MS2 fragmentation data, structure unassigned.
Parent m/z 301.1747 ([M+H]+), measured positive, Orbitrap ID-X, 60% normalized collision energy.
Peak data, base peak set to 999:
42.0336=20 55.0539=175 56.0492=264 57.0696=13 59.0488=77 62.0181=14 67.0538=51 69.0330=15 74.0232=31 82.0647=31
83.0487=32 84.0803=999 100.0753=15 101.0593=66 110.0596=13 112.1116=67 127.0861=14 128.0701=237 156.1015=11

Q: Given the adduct [M+H]+, what is the neutral mass? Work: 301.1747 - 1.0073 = 300.1674 Da.
Candidate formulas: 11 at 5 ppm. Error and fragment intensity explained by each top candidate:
C8H25N6O4P -0.2 ppm, 81%
C15H25FN2OS +0.9 ppm, 84%
C14H24N2O5 -3.7 ppm, 99%
With C14H24N2O5, the peak at m/z 128.0701 becomes C6H10NO2+; with C15H25FN2OS it stays unassigned.
Formula C14H24N2O5 matches the most product ion signal (-3.7 ppm, 4 rings plus double bonds).
How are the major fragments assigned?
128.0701 C6H10NO2+, loss of C8H15NO3
112.1116 C7H14N+, loss of C7H11NO5
101.0593 C5H9O2+, loss of C9H16N2O3
84.0803 C5H10N+, loss of C9H15NO5; tetrahydropyridinium (piperidine type)
59.0488 C3H7O+, loss of C11H18N2O4
56.0492 C3H6N+, loss of C11H19NO5
55.0539 C4H7+, loss of C10H18N2O5
Substructure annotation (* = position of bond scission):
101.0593 *CC(C)CC(=O)O
84.0803 *C1CCN(*)CC1
55.0539 *CC(C)C*
Here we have 5-{[1-(ethoxycarbonyl)piperidin-4-yl]amino}-3-methyl-5-oxopentanoic acid, C14H24N2O5, whose SMILES is CCOC(=O)N1CCC(NC(=O)CC(C)CC(=O)O)CC1.
